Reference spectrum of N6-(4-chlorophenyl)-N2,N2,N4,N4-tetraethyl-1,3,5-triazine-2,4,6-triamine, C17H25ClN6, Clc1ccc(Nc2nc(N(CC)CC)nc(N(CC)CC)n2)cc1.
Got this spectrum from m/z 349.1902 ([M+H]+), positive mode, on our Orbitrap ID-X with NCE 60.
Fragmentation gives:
99.0917:100 178.0168:83 71.0603:62 206.0481:53 124.0870:48 223.0746:44 96.0556:31 43.0291:31
